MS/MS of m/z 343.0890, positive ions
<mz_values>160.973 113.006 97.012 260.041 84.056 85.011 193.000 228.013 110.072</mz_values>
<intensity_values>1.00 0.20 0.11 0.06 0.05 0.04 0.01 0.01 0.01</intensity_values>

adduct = [M+H]+
formula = C13H18N4O3S2
smiles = COC1CC(c2nncn2C)N(S(=O)(=O)c2ccc(C)s2)C1
instrument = Bruker timsTOF Pro 2
collision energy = 40 eV
ccs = 170.9
